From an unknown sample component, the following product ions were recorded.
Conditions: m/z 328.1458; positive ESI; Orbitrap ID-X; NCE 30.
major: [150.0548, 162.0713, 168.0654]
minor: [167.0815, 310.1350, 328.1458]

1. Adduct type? [M+H]+
2. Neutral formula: C18H18FN3O2
3. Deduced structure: Cc1cc(C)c(C(=O)NCCc2c[nH]c3ccc(F)cc23)c(=O)[nH]1
